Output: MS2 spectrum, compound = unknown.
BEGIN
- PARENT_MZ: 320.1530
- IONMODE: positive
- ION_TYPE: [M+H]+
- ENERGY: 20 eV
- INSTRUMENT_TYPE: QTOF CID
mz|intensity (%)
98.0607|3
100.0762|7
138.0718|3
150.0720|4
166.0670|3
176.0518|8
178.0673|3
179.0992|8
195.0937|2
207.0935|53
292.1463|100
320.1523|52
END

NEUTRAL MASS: 319.1445
FORMULA: C15H18FN5O2
RDBE: 9
GROUPS: amide; secondary amine; benzene ring; morpholine; aryl fluoride
SMILES: c1(C(=O)NCC2CNCCO2)cn(-c2ccc(F)cc2C)nn1
NAME: 1-(4-fluoro-2-methylphenyl)-N-[(morpholin-2-yl)methyl]-1H-1,2,3-triazole-4-carboxamide
